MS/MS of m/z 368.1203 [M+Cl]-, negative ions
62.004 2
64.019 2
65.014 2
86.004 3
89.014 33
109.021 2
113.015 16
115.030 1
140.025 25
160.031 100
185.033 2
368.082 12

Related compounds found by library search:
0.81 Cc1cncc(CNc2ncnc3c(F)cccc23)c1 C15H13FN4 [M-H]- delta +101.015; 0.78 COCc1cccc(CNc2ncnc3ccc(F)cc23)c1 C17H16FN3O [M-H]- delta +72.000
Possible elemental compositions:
C17H23N3O2S (-0.6 ppm), C15H25FNO4P (+1.1 ppm), C9H25ClFN7OS (-1.5 ppm), C12H18F3N7O (-4.8 ppm); 24 CHNOPSFCl formulas within 5 ppm
Deduce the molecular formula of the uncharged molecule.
C17H23N3O2S
Can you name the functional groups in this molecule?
amide; urea; thioether; benzene ring; piperidine
Give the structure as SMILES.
C1CSc2ccccc2C1C(=O)N1CCCC(CNC(N)=O)C1
Instrument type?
Orbitrap ID-X, MSn scans merged into one pseudo-MS2
Energy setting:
merged NCE 20/30/40/60
